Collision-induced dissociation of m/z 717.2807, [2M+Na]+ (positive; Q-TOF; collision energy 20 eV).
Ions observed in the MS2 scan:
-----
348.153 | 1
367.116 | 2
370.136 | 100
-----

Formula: C15H20F3N3O3.
